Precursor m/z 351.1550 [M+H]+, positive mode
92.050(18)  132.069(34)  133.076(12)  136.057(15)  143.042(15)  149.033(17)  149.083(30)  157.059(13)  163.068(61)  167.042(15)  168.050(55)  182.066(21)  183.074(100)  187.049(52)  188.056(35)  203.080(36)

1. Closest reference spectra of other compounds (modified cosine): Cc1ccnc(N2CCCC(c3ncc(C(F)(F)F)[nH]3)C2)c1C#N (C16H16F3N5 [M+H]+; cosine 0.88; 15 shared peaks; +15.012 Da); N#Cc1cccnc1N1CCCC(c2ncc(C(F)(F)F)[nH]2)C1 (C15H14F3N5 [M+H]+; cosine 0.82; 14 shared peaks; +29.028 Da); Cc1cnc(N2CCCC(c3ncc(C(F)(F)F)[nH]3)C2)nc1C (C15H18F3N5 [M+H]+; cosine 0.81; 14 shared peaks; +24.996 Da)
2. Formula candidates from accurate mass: C16H17F3N6 (+3.0 ppm), C10H19FN8O5 (+4.2 ppm), C11H24F2N2O8 (-6.7 ppm), C23H23FS (-7.8 ppm); 71 CHNOPSFCl formulas within 10 ppm
3. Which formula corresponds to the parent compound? C16H17F3N6
4. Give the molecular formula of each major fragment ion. 187.049 C8H6F3N2+; 183.074 C9H9F2N2+; 163.068 C9H8FN2+
5. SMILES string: Cc1nnc(N2CCCC(c3ncc(C(F)(F)F)[nH]3)C2)c(C#N)c1C
6. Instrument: Bruker timsTOF Pro 2
7. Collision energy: 60 eV
8. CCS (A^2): 176.0
